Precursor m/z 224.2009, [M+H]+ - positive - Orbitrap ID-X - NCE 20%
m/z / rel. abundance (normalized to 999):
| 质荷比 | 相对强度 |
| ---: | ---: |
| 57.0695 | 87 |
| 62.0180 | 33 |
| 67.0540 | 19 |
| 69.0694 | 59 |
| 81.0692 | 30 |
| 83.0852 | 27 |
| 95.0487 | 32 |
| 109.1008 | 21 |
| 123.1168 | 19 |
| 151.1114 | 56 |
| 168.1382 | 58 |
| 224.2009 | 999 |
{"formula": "C14H25NO", "groups": "amide", "smiles": "CCCCCC=CC=CC(=O)NCC(C)C", "name": "Pellitorine"}
